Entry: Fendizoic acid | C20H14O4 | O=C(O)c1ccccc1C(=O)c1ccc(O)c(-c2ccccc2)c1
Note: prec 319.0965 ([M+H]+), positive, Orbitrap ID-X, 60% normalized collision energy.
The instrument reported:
{65.038, 14.7}, {105.033, 22.6}, {121.028, 36.3}, {133.028, 10.8}, {149.023, 100.0}, {152.062, 19.3}, {153.070, 23.2}, {202.078, 20.3}, {217.102, 10.3}, {226.078, 39.2}, {227.086, 25.1}, {255.081, 44.4}, {273.092, 20.6}, {283.077, 33.5}, {284.084, 10.9}.
